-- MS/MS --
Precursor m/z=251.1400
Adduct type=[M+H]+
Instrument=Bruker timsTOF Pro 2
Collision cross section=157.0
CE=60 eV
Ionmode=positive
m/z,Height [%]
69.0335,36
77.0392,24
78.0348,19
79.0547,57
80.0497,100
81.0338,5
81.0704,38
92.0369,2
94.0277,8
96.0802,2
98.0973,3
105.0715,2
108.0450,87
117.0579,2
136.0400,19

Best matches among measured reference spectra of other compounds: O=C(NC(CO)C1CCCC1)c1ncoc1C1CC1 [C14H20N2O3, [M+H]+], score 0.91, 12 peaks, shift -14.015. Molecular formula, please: C13H18N2O3. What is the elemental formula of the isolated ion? C13H19N2O3+. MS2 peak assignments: 136.0400 C7H6NO2+; 108.0450 C6H6NO+; 81.0704 C6H9+; 80.0497 C5H6N+; 79.0547 C6H7+; 78.0348 C5H4N+; 77.0392 C6H5+; 69.0335 C4H5O+. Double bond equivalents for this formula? 6. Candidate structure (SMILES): O=C(NC1CCCCC1O)c1ncoc1C1CC1. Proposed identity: 5-cyclopropyl-N-[(1S,2S)-2-hydroxycyclohexyl]-1,3-oxazole-4-carboxamide.
